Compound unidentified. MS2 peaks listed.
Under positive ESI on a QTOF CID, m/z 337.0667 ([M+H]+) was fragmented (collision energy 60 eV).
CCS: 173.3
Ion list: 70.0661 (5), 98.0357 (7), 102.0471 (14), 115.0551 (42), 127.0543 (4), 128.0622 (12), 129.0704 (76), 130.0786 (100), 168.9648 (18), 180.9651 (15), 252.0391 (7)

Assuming [M+H]+, subtracting the adduct gives 337.0667 - 1.0073 = 336.0594 Da for the neutral.
Elemental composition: C14H17BrN4O, +2.5 ppm, RDBE 8.
Major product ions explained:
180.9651 C8H6Br+, loss of C6H12N4O
168.9648 C7H6Br+, loss of C7H12N4O
130.0786 C10H10+, loss of C4H8BrN4O
129.0704 C10H9+, loss of C4H9BrN4O
115.0551 C9H7+, loss of C5H11BrN4O
Fragment-to-structure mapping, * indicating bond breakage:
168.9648 *C(*)c1ccccc1Br
The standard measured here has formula C14H17BrN4O and structure O=c1nc(CN2CCC(c3ccccc3Br)CC2)[nH][nH]1.
